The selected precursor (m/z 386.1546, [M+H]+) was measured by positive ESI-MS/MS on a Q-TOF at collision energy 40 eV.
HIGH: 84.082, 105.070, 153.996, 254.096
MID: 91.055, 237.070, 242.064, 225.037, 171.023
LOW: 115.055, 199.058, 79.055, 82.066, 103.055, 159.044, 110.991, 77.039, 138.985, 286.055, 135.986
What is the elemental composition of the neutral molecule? C20H23N3O3S. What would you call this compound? N2-[1-(3-phenylpropanoyl)piperidin-4-yl]thiophene-2,4-dicarboxamide. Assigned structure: NC(=O)c1csc(C(=O)NC2CCN(C(=O)CCc3ccccc3)CC2)c1.
